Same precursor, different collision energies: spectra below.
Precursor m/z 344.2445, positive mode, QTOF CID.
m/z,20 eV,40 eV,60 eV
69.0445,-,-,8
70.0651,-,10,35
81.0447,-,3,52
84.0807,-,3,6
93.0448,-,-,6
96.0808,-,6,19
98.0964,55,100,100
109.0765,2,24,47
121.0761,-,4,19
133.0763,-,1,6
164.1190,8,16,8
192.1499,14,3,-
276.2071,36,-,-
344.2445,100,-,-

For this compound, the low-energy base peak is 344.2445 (C19H30N5O+) and the high-energy base peak is 98.0964 (C6H12N+).
1. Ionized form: [M+H]+
2. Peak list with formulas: 276.2071 C16H26N3O+, 192.1499 C11H18N3+, 164.1190 C9H14N3+, 121.0761 C7H9N2+, 109.0765 C6H9N2+, 98.0964 C6H12N+, 96.0808 C6H10N+, 81.0447 C4H5N2+
3. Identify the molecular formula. C19H29N5O
4. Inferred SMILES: n1ccn(C2CCN(CC3CCCOC3c3ccnn3CC)CC2)c1
